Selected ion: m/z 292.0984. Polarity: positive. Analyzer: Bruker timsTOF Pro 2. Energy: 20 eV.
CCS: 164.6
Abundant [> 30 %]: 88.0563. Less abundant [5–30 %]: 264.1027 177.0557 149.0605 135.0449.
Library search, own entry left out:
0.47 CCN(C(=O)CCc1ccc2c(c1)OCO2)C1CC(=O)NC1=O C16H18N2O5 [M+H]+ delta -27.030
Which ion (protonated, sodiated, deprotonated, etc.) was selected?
[M+H-NH3]+
How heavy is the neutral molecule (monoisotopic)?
308.1172
Formula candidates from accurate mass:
C15H17FN2O4 (+1.4 ppm), C12H22Cl2N4O (+2.0 ppm), C13H19F3N2OS (+2.1 ppm), C11H16N8OS (+2.9 ppm), C15H20ClF3O (+7.1 ppm); 43 CHNOPSFCl formulas within 10 ppm
Identify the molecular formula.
C15H17FN2O4
Any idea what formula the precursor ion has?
C15H15FNO4+
Exercise: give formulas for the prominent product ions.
264.1027 C14H15FNO3+; 88.0563 C4H7FN+
Proposed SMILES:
NC(=O)C1CC(F)CN1C(=O)CCc1cccc2c1OCO2
